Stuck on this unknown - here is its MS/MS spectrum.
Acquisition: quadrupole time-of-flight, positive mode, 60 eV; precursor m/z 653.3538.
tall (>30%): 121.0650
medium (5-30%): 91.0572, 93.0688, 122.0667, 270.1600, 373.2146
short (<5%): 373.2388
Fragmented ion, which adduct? [2M+H]+
What's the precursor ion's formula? C36H45N8O4+
Interpreted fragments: 121.0650 C8H9O+, 93.0688 C7H9+
Write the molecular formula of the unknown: C18H22N4O2
Report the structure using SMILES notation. COc1ccccc1CN(C)C(=O)c1ccc(N2CCCC2)nn1
